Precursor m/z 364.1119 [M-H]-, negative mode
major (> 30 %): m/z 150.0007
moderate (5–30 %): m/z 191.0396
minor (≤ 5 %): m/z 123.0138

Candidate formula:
C20H19N3O2S
Product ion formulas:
191.0396 C10H9NOS-, 150.0007 C7H4NOS-, 123.0138 C6H5NS-
Suggested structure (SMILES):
c1(-c2nnc(CSc3ccc(NC(=O)C4CC4)cc3)o2)ccccc1C
Identify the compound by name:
N-[4-({[5-(2-METHYLPHENYL)-1,3,4-OXADIAZOL-2-YL]METHYL}SULFANYL)PHENYL]CYCLOPROPANECARBOXAMIDE
Instrument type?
Orbitrap ID-X
Energy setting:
NCE 60%
